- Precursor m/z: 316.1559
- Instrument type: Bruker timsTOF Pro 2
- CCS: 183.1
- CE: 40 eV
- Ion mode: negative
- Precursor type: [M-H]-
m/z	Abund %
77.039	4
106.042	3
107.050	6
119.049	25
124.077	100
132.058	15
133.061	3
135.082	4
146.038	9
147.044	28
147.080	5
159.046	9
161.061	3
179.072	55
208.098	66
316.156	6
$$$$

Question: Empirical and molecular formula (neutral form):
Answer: C18H23NO4
Question: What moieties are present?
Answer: carboxylic acid; amide; methoxy; benzene ring
Question: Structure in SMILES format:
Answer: C1=CCCC(C(=O)NCC(Cc2ccccc2OC)C(=O)O)C1
